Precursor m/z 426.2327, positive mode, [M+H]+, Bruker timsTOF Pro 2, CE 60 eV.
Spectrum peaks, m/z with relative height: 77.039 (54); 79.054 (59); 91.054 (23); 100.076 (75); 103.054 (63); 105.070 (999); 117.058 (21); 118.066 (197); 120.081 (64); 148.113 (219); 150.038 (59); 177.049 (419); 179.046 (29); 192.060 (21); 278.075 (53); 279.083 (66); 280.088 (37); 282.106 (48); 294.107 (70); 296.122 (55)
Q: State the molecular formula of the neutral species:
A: C23H31N5OS
Q: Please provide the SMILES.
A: Cc1sc2nc(CN3CCOCC3)nc(NCc3ccccc3CN(C)C)c2c1C
